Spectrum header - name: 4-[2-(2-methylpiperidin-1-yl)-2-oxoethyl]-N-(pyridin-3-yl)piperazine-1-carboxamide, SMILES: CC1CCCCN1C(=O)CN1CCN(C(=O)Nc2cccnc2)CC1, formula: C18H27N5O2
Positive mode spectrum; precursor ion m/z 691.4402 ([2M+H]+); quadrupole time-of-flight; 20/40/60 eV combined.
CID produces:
99.0919 10
121.0408 11
219.1267 30
226.1930 100
270.1377 5
